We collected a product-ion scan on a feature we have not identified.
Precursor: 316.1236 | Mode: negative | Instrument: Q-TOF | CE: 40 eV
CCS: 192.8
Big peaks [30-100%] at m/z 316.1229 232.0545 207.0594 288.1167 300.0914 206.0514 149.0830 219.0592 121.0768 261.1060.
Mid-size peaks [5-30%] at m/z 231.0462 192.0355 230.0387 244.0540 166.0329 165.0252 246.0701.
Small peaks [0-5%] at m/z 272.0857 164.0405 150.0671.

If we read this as [M-H]-, the neutral should be 316.1236 + 1.0073 = 317.1309 Da.
My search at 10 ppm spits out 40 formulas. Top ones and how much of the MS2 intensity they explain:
C15H19N5OS -0.5 ppm, 100%
C9H18F3N5O4 -0.7 ppm, 83%
C14H21ClFN3O2 +0.8 ppm, 77%
C7H21ClFN9S -1.4 ppm, 77%
Selected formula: C15H19N5OS (error -0.5 ppm, RDBE 9).
Fragment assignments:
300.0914 C14H14N5OS-, loss of CH4
207.0594 C10H11N2OS-, loss of C5H7N3
206.0514 C8H8N5S-, loss of C7H10O
Our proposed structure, CC(C)c1nnc(Cc2nc3scc(C(C)C)c3c(=O)[nH]2)[nH]1, matches the formula C15H19N5OS.
